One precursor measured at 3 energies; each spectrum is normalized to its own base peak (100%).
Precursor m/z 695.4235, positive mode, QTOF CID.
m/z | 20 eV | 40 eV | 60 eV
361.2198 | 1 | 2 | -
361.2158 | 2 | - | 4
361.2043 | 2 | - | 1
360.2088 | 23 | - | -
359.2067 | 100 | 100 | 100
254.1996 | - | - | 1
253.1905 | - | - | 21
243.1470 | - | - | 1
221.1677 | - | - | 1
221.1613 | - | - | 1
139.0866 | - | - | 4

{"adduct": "[2M+Na]+", "fragments": "253.1905 C14H25N2O2+", "formula": "C17H28N4O3", "name": "N-cyclohexyl-2-[(2R,4R)-4-methoxy-2-(5-methyl-1,3,4-oxadiazol-2-yl)pyrrolidin-1-yl]-N-methylacetamide", "smiles": "C1CCCC(N(C)C(=O)CN2CC(OC)CC2c2nnc(C)o2)C1"}
